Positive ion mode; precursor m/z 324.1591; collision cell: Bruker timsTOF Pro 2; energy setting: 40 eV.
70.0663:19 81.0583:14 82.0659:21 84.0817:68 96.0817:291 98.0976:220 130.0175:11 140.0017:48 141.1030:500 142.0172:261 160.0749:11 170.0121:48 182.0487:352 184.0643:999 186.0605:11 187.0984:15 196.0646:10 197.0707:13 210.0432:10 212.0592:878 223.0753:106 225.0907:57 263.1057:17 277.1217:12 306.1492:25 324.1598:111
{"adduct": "[M+H]+", "candidate_formulas": "C15H22ClN5O (+1.7 ppm), C14H22N5O2P (+2.2 ppm), C15H24F3NOS (-3.9 ppm), C16H17N7O (+7.3 ppm), C11H26N5O2PS (-8.2 ppm); 33 CHNOPSFCl formulas within 10 ppm", "formula": "C15H22ClN5O", "fragments": "212.0592 C9H11ClN3O+, 184.0643 C8H11ClN3+, 141.1030 C7H13N2O+", "rdbe": "7", "smiles": "CN1CCC(CNC(=O)c2nc(N3CCCC3)ncc2Cl)C1"}
